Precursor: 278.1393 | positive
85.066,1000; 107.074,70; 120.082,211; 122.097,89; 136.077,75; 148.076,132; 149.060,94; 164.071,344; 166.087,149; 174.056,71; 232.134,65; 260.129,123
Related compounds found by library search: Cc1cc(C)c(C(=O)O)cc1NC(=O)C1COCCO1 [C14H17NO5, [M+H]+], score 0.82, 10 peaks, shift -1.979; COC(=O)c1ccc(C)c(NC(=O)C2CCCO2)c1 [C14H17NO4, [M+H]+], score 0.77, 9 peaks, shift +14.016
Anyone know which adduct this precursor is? [M+H]+
Exact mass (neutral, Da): 277.1314
Formula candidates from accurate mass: C15H19NO4 (+2.2 ppm), C16H15N5 (-2.6 ppm), C13H24FNS2 (-5.0 ppm), C13H16FN5O (-6.7 ppm); 16 CHNOPSFCl formulas within 10 ppm
Elemental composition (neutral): C15H19NO4
Identify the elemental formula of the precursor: C15H20NO4+
Fragment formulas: 260.129 C15H18NO3+; 166.087 C9H12NO2+; 164.071 C9H10NO2+; 149.060 C9H9O2+; 148.076 C9H10NO+; 122.097 C8H12N+; 120.082 C8H10N+; 85.066 C5H9O+
Name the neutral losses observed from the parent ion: H2O (water) to 260.129
Candidate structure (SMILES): Cc1cc(C)c(C(=O)O)cc1NC(=O)C1CCCCO1
Any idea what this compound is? 2,4-dimethyl-5-(oxane-2-amido)benzoic acid
Which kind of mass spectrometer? Bruker timsTOF Pro 2
Energy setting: 40 eV
CCS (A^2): 167.7
